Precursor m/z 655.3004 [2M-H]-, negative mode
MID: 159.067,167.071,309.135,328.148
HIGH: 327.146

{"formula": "C17H20N4O3", "precursor_ion": "C34H39N8O6-", "fragments": "327.146 C17H19N4O3-, 167.071 C9H11O3-, 159.067 C8H7N4-", "rdbe": "10", "smiles": "O=C(CC1(C(=O)O)CCCCC1)Nc1cccc(-n2ccnn2)c1", "name": "1-({[3-(1H-1,2,3-triazol-1-yl)phenyl]carbamoyl}methyl)cyclohexane-1-carboxylic acid", "instrument": "Bruker timsTOF Pro 2", "collision_energy": "40 eV", "ccs": "241.7"}
